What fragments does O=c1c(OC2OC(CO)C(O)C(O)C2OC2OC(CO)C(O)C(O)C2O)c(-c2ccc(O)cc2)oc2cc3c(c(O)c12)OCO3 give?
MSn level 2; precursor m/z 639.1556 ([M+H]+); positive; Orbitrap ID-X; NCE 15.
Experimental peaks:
[315.0501:100]
[311.1644:10]
[233.1324:5]
[251.1428:4]
[145.0491:3]
[163.0598:3]
[477.1024:3]
